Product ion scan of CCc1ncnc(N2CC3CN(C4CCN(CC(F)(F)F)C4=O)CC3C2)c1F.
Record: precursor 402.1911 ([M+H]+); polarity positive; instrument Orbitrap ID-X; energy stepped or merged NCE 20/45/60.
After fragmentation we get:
402.1909 100 C18H24F4N5O+
263.1664 5 C14H20FN4+
209.0894 5 C8H12F3N2O+
195.0737 6 C7H10F3N2O+
127.0662 26 C6H8FN2+
112.0365 4 C3H5F3N+
72.0804 9 C4H10N+
44.0493 10 C2H6N+
